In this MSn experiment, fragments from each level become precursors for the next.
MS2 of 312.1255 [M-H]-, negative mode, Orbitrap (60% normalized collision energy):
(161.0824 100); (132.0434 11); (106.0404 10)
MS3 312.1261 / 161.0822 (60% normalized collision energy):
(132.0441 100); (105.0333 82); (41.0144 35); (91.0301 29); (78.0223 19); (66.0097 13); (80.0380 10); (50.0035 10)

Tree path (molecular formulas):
C16H15FN5O-, minus C8H6FNO gives C8H9N4-
Q: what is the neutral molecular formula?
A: C16H16FN5O
Q: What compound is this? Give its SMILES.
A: CCc1nc2c(NC(=O)NCc3ccc(F)cc3)cccn2n1
Q: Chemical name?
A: 3-{2-ETHYL-[1,2,4]TRIAZOLO[1,5-A]PYRIDIN-8-YL}-1-[(4-FLUOROPHENYL)METHYL]UREA
